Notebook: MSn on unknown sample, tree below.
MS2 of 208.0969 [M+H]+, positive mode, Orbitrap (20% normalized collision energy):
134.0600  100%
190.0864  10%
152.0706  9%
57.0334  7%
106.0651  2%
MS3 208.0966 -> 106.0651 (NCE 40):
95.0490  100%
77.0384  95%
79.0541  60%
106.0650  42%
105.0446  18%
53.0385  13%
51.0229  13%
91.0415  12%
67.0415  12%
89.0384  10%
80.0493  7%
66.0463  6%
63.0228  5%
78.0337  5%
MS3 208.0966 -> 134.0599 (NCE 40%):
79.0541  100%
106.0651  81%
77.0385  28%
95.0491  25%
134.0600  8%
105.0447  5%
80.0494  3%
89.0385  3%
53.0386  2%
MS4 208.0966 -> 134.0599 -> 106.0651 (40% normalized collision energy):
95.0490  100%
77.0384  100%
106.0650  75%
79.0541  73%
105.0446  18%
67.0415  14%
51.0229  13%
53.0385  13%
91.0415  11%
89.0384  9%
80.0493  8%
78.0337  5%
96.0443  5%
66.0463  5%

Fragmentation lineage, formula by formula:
C11H14NO3+ -(C4H6O3)-> C7H8N+
C11H14NO3+ -(C3H6O2)-> C8H8NO+ -(CO)-> C7H8N+
- Formula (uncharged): C11H13NO3
- Deduced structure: N(C(=O)CC)c1ccc(C)cc1C(=O)O
